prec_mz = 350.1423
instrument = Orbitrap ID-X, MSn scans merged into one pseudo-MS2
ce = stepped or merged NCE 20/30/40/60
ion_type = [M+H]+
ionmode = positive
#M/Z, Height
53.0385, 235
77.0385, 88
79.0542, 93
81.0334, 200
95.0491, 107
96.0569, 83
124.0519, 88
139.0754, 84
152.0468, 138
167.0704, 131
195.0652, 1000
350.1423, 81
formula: C18H23NO4S
groups: amide; methoxy; benzene ring; thiophene
name: 3,4,5-trimethoxy-N-[2-methyl-2-(thiophen-3-yl)propyl]benzamide
smiles: COc1cc(C(=O)NCC(C)(C)c2ccsc2)cc(OC)c1OC
